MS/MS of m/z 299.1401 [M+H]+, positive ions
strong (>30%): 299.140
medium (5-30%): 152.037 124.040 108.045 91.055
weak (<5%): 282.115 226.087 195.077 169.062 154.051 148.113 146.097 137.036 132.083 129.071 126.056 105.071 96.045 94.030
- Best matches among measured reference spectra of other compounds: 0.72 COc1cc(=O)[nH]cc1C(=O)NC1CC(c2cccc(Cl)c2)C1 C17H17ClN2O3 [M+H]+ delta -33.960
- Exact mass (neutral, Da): 298.1317
- Which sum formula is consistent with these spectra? C17H18N2O3
- Annotated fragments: 124.040 C6H6NO2+; 108.045 C6H6NO+; 91.055 C7H7+
- Top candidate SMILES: COc1cc(=O)[nH]cc1C(=O)NC1(C)CC1c1ccccc1
- Instrument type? Bruker timsTOF Pro 2
- Which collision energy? stepped 20/40/60 eV
